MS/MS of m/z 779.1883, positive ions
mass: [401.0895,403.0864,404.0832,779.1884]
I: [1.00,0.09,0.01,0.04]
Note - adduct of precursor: [2M+Na]+
Candidate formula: C16H18N4O5S
MS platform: Bruker timsTOF Pro 2
Collision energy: 20 eV
CCS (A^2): 262.8
